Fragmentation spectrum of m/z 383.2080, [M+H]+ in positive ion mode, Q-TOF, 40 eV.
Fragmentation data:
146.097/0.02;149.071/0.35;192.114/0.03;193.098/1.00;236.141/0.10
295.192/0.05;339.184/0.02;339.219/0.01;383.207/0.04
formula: C21H26N4O3
smiles: Cc1ccc(N2CCN(C(=O)c3nn(C)c4c3CC(C)OC4C)CC2=O)cc1
name: rac-1-(4-methylphenyl)-4-[(5R,7S)-1,5,7-trimethyl-1H,4H,5H,7H-pyrano[3,4-c]pyrazole-3-carbonyl]piperazin-2-one
